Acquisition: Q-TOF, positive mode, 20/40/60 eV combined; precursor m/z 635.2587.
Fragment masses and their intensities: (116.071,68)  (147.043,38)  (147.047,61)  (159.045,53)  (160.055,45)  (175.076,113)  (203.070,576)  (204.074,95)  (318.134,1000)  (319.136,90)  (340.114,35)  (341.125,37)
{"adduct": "[2M+H]+", "formula": "C17H19NO5", "precursor_ion": "C34H39N2O10+", "smiles": "O=C(O)C1CCCN1C(=O)C1CC1c1ccc2c(c1)OCCO2"}
